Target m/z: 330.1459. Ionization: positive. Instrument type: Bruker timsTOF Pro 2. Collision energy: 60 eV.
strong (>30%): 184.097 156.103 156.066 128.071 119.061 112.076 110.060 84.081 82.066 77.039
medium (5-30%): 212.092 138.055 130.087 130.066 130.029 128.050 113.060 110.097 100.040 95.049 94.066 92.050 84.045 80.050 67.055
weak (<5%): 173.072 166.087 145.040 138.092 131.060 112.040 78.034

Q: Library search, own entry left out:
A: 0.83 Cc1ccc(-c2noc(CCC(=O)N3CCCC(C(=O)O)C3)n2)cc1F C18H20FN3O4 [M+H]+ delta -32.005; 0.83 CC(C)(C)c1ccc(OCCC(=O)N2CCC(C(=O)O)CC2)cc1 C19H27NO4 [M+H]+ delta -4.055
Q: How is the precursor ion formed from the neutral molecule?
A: [M+H]+
Q: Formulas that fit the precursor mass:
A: C14H20FN3O5 (-0.2 ppm), C17H19N3O4 (+3.2 ppm), C10H16FN9O3 (+7.9 ppm), C16H22F2NO2P (+9.1 ppm); 47 CHNOPSFCl formulas within 10 ppm
Q: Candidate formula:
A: C17H19N3O4
Q: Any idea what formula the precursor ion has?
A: C17H20N3O4+
Q: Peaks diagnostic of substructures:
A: 84.081 = tetrahydropyridinium (piperidine type), 77.039 = phenyl
Q: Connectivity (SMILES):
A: O=C(O)C1CCN(C(=O)CCc2nc(-c3ccccc3)no2)CC1
